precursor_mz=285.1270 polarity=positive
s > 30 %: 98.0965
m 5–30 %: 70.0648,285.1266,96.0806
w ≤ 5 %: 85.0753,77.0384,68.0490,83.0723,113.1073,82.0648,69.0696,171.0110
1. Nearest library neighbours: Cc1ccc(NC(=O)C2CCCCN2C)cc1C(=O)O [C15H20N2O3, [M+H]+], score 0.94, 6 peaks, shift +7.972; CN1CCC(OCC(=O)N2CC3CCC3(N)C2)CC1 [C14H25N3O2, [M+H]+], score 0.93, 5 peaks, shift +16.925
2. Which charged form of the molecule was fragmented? [M+H]+
3. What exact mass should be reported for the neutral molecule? 284.1195
4. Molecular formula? C13H20N2O3S
5. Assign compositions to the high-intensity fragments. 98.0965 C6H12N+, 96.0806 C6H10N+, 85.0753 C4H9N2+, 77.0384 C6H5+, 70.0648 C4H8N+
6. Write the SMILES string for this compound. C1CC(NS(=O)(=O)c2ccccc2OC)CCN1C
7. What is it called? 2-methoxy-N-(1-methylpiperidin-4-yl)benzene-1-sulfonamide
8. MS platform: Bruker timsTOF Pro 2
9. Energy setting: 40 eV
10. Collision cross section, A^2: 161.7
